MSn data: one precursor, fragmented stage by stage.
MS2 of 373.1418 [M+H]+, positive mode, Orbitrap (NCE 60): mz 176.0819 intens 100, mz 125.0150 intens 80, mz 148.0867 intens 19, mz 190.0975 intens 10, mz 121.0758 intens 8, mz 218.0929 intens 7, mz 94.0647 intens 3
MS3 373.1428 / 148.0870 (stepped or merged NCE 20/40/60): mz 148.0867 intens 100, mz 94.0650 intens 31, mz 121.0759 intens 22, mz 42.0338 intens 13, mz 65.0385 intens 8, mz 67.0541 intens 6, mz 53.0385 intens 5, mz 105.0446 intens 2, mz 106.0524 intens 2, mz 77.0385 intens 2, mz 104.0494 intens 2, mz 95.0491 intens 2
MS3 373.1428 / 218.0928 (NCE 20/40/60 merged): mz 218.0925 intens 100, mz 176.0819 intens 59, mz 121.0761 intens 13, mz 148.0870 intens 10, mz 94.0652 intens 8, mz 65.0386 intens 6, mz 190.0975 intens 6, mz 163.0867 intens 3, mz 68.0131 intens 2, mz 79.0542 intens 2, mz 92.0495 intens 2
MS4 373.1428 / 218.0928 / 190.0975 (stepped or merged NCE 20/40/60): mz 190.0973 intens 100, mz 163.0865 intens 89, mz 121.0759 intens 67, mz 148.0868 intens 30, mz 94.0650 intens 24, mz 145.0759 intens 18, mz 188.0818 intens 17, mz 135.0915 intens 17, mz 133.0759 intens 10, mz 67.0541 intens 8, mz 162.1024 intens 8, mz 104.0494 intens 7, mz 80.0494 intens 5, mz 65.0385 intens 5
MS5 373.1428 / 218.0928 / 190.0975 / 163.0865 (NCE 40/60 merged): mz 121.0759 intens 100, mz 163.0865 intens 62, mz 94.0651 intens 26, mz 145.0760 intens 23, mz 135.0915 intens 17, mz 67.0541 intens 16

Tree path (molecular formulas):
C19H22ClN4O2+, minus C11H12ClNO2 gives C8H10N3+
C19H22ClN4O2+, minus C8H10ClN gives C11H12N3O2+, minus CO gives C10H12N3O+, minus CHN gives C9H11N2O+
FORMULA: C19H21ClN4O2
SMILES: Cc1nc2cc(=O)[nH]n2c(C)c1CCC(=O)N(C)Cc1ccc(Cl)cc1
